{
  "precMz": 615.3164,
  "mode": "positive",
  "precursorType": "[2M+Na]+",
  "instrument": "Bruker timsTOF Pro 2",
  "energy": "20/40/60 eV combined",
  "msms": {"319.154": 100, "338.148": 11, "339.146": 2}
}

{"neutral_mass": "296.1637", "formula": "C17H20N4O", "precursor_ion": "C34H40N8NaO2+"}
